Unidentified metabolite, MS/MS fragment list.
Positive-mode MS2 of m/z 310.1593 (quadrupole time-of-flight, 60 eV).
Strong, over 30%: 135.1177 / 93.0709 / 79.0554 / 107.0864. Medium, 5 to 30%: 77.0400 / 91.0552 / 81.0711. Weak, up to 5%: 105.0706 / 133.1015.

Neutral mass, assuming [M+H]+: 310.1593 - 1.0073 = 309.1520 Da.
Formula: C15H23N3O2S, +3.0 ppm, RDBE 6 (one of 25 candidates at 10 ppm).
Fragment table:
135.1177 C10H15+, loss of C5H9N3O2S
107.0864 C8H11+, loss of C7H13N3O2S
93.0709 C7H9+, loss of C8H15N3O2S
81.0711 C6H9+, loss of C9H15N3O2S
79.0554 C6H7+, loss of C9H17N3O2S
Parts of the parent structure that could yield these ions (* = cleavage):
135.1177 *C12CC3CC(CC(C3)C1)C2
Conclusion: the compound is O=S(=O)(NC12CC3CC(CC(C3)C1)C2)c1cn(C)c(C)n1, formula C15H23N3O2S.
Stereochemistry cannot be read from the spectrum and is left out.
